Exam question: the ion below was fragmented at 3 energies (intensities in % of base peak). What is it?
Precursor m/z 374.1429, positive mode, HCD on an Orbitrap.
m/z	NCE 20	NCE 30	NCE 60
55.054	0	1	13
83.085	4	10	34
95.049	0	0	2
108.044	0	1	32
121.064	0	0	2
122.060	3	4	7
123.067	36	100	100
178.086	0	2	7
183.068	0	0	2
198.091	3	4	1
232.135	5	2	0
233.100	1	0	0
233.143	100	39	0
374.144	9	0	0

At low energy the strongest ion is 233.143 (C14H19NO2+), but at high energy 123.067 (C7H9NO+) outgrows it.
1. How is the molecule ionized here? [M+H]+
2. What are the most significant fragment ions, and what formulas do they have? 233.143 C14H19NO2+, 123.067 C7H9NO+, 83.085 C6H11+, 55.054 C4H7+
3. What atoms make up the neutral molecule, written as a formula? C20H23NO4S
4. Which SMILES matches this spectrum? c1cc(OC)ccc1N(C(=O)C1CCCCC1)S(=O)(=O)c1ccccc1
